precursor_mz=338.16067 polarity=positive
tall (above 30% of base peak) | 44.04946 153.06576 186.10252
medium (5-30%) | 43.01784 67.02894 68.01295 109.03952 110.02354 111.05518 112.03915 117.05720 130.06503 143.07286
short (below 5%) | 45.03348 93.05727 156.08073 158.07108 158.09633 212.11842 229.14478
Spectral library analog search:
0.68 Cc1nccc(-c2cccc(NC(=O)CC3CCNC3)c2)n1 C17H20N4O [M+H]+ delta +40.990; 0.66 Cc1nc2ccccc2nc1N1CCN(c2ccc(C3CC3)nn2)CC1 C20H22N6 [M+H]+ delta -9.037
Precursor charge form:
[M+H]+
Formula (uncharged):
C18H19N5O2
Identify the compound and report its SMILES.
O=C(NCCn1nc(-c2ccccn2)cc1C1CC1)c1cnoc1C
Instrument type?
Orbitrap ID-X
Which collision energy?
60% (normalized)
